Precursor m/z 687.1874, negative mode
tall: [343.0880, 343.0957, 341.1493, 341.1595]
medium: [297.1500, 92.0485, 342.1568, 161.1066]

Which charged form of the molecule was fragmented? [2M-H]-
Assigned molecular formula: C15H15F3N2O4
Proposed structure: O=C(O)c1ccc(C(=O)NC2CCCN(CC(F)(F)F)C2=O)cc1
Which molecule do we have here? 4-{[2-oxo-1-(2,2,2-trifluoroethyl)piperidin-3-yl]carbamoyl}benzoic acid
Instrument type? Bruker timsTOF Pro 2
CE: 40 eV
CCS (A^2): 244.5
